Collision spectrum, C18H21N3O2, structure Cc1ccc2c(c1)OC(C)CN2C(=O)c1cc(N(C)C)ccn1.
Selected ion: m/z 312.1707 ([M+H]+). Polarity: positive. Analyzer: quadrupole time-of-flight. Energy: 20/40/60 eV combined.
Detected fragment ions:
strong (>30%): 121.0768 [C7H9N2+] 312.1714 [C18H22N3O2+]
medium (5-30%): 106.0533 [C6H6N2+]
weak (<5%): 79.0423 [C5H5N+] 80.0498 [C5H6N+] 81.0577 92.0500 [C6H6N+] 93.0561 [C6H7N+] 94.0658 [C6H8N+] 95.0617 105.0469 [C6H5N2+] 134.0607 [C8H8NO+] 139.0872 149.0716 [C8H9N2O+]
